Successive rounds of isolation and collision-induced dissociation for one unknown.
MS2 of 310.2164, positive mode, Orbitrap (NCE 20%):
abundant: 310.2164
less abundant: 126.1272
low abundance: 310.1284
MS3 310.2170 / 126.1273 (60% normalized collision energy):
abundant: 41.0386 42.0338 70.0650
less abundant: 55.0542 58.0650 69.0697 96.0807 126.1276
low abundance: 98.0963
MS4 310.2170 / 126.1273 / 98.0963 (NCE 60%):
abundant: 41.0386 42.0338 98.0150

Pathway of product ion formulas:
C21H28NO+, minus C13H12O gives C8H16N+, minus C2H4 gives C6H12N+
1. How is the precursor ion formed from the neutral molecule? [M+H]+
2. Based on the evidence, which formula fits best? C21H27NO
3. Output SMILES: CC(COc1ccccc1Cc1ccccc1)N1CCCCC1
4. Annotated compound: Benproperine
